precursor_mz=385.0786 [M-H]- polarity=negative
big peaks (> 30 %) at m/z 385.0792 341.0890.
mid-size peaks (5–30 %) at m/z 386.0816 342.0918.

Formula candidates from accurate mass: C20H19ClN2O2S (+0.8 ppm), C18H24ClO3PS (-3.5 ppm), C19H16FN2O4P (+7.0 ppm); 187 CHNOPSFCl formulas within 10 ppm
What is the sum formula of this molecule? C20H19ClN2O2S
Structural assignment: C(=O)(O)c1cccc(Cl)c1CN1CCC(c2nc3ccccc3s2)CC1
Instrument: Bruker timsTOF Pro 2
Collision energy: 20 eV
Collision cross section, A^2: 198.0
